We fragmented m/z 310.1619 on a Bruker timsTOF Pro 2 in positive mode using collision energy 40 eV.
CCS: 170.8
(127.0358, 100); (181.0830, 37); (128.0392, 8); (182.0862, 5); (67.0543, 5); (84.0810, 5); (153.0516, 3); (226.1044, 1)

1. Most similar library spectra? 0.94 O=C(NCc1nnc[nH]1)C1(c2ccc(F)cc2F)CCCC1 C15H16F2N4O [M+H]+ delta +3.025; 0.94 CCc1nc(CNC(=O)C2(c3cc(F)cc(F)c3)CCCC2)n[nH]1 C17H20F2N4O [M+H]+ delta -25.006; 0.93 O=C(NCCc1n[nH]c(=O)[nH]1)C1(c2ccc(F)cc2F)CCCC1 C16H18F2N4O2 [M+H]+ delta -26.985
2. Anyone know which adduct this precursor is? [M+H]+
3. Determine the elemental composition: C17H21F2NO2
4. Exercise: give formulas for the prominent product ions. 181.0830 C11H11F2+; 153.0516 C9H7F2+; 127.0358 C7H5F2+; 84.0810 C5H10N+; 67.0543 C5H7+
5. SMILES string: O=C(NC1CCCC1O)C1(c2cc(F)cc(F)c2)CCCC1
